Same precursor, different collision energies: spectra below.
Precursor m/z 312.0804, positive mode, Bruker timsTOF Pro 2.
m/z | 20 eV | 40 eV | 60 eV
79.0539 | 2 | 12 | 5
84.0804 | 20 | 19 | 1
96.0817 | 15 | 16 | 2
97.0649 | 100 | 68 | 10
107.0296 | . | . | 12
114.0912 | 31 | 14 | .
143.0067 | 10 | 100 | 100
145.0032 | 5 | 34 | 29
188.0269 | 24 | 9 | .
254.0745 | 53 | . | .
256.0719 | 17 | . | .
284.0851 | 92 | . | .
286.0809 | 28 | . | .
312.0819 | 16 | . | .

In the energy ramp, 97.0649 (C6H9O+) starts as the base peak and 143.0067 (C7H5ClF+) ends as it.
adduct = [M+H-NH3]+
fragments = 284.0851 C14H16ClFNO2+, 254.0745 C13H14ClFNO+, 188.0269 C8H8ClFNO+, 143.0067 C7H5ClF+, 114.0912 C6H12NO+, 107.0296 C7H4F+, 97.0649 C6H9O+, 96.0817 C6H10N+
formula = C15H18ClFN2O3
smiles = NC(=O)C1(CNC(=O)Cc2c(F)cccc2Cl)CCOCC1
name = 4-{[2-(2-chloro-6-fluorophenyl)acetamido]methyl}oxane-4-carboxamide
